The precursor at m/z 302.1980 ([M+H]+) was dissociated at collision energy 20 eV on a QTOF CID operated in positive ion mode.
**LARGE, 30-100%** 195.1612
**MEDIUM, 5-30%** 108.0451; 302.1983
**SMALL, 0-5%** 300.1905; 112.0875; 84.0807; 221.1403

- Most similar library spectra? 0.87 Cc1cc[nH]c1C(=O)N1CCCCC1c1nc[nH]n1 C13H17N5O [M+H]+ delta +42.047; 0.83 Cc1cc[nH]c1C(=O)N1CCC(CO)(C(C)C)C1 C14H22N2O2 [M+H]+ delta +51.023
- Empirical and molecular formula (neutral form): C16H23N5O
- Which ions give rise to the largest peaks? 195.1612 C10H19N4+, 108.0451 C6H6NO+
- Identify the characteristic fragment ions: 84.0807 = tetrahydropyridinium (piperidine type)
- Propose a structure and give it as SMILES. Cc1[nH]ccc1C(=O)N1CCCCC1c1n[nH]c(C(C)C)n1
